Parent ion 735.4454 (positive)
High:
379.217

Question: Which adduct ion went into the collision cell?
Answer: [2M+Na]+
Question: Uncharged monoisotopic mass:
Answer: 356.2275
Question: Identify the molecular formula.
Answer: C19H30F2N2O2
Question: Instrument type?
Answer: Bruker timsTOF Pro 2
Question: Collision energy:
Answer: stepped 20/40/60 eV
Question: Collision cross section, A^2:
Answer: 264.2
